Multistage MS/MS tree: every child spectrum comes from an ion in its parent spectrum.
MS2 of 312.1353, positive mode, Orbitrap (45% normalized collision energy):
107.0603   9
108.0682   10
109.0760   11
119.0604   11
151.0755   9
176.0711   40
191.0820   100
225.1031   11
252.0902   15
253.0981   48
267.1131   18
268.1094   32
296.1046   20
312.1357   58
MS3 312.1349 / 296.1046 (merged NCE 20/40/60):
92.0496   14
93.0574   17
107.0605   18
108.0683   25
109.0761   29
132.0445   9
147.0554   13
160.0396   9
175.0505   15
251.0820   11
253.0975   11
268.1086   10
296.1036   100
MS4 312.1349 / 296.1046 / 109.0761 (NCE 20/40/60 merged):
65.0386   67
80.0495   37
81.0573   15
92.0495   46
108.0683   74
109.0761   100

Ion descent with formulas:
C17H18N3O3+, minus CH4 gives C16H14N3O3+
Question: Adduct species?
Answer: [M+H]+
Question: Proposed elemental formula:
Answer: C17H17N3O3
Question: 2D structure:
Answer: COc1cc2c(cc1OC)C(c1ccc(N)cc1)=NNC(=O)C2
Question: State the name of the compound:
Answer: CFM-2
